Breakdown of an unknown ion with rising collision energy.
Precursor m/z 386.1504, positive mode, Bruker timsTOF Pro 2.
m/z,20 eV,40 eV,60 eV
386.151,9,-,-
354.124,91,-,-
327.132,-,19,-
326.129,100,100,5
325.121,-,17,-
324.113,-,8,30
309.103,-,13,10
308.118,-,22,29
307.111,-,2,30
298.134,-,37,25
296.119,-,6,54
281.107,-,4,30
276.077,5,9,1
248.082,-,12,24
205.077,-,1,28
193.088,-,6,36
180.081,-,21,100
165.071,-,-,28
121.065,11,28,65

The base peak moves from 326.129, C21H16N3O+, at the lowest energy to 180.081, C13H10N+, at the highest.
{"adduct": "[M+H]+", "fragments": "354.124 C22H16N3O2+, 326.129 C21H16N3O+, 324.113 C21H14N3O+, 308.118 C21H14N3+, 248.082 C15H10N3O+, 205.077 C14H9N2+, 180.081 C13H10N+, 121.065 C8H9O+", "formula": "C23H19N3O3", "smiles": "COC(C(=O)Nc1ccccc1-c1nc2ccccc2[nH]c1=O)c1ccccc1"}
